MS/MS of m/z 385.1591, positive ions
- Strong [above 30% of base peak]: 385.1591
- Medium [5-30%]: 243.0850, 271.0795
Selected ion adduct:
[M+Na]+
Neutral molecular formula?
C16H22N6O4
Write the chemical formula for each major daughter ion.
271.0795 C11H12N4NaO3+, 243.0850 C10H12N4NaO2+
Ontology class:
Organic acids and derivatives > Carboxylic acids and derivatives > Amino acids, peptides, and analogues
Which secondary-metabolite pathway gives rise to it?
Amino acids and Peptides / Small peptides / Tripeptides
Which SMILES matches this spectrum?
NC(=O)C1CCCN1C(=O)C(Cc1cnc[nH]1)NC(=O)C1CCC(=O)N1
What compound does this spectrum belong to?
protirelin
Biological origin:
Homo sapiens
Instrument:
Orbitrap ID-X, MSn scans merged into one pseudo-MS2
Which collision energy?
merged NCE 20/40/45/60
